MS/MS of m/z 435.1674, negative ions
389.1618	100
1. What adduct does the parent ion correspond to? [M+HCOO]-
2. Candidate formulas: C22H22N4O3 (0.0 ppm), C13H24FN8O3P (-0.3 ppm), C15H27F4N2O3P (-0.9 ppm), C16H29F3O5S (+1.1 ppm), C12H23FN10O2S (-4.7 ppm); 55 CHNOPSFCl formulas within 5 ppm
3. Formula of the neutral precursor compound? C22H22N4O3
4. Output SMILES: Cc1c(NC(=O)c2cnn(-c3ccccc3)c2)cccc1C(=O)N1CCOCC1
5. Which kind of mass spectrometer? Orbitrap ID-X
6. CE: NCE 15
